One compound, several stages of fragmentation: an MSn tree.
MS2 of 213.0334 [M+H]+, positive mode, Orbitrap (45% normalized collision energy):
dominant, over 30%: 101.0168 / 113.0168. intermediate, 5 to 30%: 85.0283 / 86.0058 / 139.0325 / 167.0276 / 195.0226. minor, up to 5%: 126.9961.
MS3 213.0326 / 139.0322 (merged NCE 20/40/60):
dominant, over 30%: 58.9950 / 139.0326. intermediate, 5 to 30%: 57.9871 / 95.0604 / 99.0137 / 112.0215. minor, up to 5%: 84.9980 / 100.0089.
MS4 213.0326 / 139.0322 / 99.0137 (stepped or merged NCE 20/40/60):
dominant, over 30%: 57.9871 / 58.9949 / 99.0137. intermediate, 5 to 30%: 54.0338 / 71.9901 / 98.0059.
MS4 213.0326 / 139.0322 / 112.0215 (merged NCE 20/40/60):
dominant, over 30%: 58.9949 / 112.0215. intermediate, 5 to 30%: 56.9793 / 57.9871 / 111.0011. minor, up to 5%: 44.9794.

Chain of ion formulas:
C8H9N2O3S+, minus C2H2O3 gives C6H7N2S+, minus C2H2N gives C4H5NS+
C8H9N2O3S+, minus C2H2O3 gives C6H7N2S+, minus CHN gives C5H6NS+
{"formula": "C8H8N2O3S", "smiles": "O=C(O)C1CC(=O)N(c2nccs2)C1"}
